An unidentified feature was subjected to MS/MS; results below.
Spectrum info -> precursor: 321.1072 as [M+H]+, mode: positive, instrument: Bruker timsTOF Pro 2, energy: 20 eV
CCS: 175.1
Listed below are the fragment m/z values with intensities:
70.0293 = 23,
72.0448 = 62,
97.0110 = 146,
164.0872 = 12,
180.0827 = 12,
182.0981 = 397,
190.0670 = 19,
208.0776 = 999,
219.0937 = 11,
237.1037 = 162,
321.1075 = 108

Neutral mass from [M+H]+: 321.1072 - 1.0073 = 320.0999 Da.
formula_candidates=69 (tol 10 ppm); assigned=C16H17FN2O2S; error=+1.4 ppm; rdbe=9
Fragment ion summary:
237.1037 C12H14FN2O2+, loss of C4H4S
208.0776 C11H11FNO2+, loss of C5H7NS
182.0981 C10H13FNO+, loss of C6H5NOS
97.0110 C5H5S+, loss of C11H13FN2O2
72.0448 C3H6NO+, loss of C13H12FNOS
Substructure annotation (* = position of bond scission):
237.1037 *CNC(=O)N1CCOC(c2cccc(F)c2)C1
208.0776 *C(=O)N1CCOC(c2cccc(F)c2)C1
182.0981 *N1CCOC(c2cccc(F)c2)C1
97.0110 *Cc1cccs1
The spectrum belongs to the C16H17FN2O2S compound C1COC(c2cccc(F)c2)CN1C(=O)NCc1cccs1.
